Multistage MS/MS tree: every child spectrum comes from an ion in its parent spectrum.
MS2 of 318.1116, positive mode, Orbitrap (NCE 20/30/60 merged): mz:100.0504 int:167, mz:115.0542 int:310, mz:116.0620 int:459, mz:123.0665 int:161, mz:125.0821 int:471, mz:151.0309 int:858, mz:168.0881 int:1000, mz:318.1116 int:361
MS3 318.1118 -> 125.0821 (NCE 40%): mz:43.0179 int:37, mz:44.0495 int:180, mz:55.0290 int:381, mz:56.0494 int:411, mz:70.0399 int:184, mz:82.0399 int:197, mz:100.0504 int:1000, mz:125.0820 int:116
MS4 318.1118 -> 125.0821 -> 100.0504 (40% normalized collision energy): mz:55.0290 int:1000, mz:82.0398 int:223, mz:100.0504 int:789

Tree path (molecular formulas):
C15H17ClN5O+ -(C10H8ClNO)-> C5H9N4+
ADDUCT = [M+H]+
FORMULA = C15H16ClN5O
SMILES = O=C(NC1CCc2c(Cl)cccc21)N1CCn2cnnc2C1
